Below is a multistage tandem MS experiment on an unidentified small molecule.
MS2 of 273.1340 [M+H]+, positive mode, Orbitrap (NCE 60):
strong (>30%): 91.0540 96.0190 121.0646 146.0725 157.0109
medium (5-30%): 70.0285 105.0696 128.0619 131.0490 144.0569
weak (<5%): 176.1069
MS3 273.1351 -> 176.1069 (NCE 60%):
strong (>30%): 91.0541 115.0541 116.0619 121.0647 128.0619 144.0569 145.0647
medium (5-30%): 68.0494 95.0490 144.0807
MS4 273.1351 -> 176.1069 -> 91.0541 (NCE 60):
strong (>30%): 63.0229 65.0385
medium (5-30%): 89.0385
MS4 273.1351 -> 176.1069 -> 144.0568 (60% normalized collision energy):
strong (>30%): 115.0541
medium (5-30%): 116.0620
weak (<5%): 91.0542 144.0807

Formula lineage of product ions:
C14H17N4O2+ -(C3H3N3O)-> C11H14NO+ -(C4H7NO)-> C7H7+
C14H17N4O2+ -(C3H3N3O)-> C11H14NO+ -(CH6N)-> C10H8O+
Question: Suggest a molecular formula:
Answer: C14H16N4O2
Question: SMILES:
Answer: COc1ccc(C2CCN(C(=O)c3cn[nH]n3)C2)cc1
